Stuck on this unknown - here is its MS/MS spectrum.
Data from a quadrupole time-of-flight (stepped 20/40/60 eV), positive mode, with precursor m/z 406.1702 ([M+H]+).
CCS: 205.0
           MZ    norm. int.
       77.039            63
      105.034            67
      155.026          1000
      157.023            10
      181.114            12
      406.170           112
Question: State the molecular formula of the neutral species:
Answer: C21H25ClFN3O2
Question: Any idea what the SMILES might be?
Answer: COc1ccc(CNCCC(=O)N2CCN(c3ccc(F)cc3)CC2)cc1Cl
Question: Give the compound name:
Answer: 3-{[(3-chloro-4-methoxyphenyl)methyl]amino}-1-[4-(4-fluorophenyl)piperazin-1-yl]propan-1-one
